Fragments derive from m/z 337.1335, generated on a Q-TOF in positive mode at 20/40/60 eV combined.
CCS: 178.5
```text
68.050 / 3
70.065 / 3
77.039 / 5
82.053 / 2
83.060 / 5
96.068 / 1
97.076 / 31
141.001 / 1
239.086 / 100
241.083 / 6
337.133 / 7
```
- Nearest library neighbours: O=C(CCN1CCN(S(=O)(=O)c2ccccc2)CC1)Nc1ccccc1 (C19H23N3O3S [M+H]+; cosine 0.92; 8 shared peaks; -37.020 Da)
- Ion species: [M+H]+
- Candidate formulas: C13H14F2N8O (+1.1 ppm), C15H20N4O3S (+1.8 ppm), C11H24F3N2O2PS (+4.2 ppm), C22H21ClO (-5.6 ppm), C14H23Cl2FN4 (-6.4 ppm); 66 CHNOPSFCl formulas within 10 ppm
- Neutral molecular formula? C15H20N4O3S
- Can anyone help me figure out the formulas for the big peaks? 239.086 C11H15N2O2S+, 97.076 C5H9N2+, 83.060 C4H7N2+, 77.039 C6H5+, 70.065 C4H8N+
- Resolved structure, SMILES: CCc1nc(CN2CCN(S(=O)(=O)c3ccccc3)CC2)no1
